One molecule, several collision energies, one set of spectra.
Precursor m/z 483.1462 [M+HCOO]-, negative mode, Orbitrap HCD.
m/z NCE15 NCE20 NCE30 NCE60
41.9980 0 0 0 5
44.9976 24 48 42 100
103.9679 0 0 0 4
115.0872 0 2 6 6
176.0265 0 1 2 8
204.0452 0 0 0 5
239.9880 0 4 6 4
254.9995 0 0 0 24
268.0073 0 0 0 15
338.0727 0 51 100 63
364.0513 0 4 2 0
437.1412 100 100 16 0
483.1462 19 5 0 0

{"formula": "C20H27ClN4O3S", "smiles": "N1=C(N2CCC(NC(=O)NC(C)(C)C)CC2)C(C)=C(c2ccc(Cl)cc2)S1(=O)=O", "name": "1-{1-[5-(4-CHLOROPHENYL)-4-METHYL-1,1-DIOXIDO-3-ISOTHIAZOLYL]-4-PIPERIDINYL}-3-(2-METHYL-2-PROPANYL)UREA"}
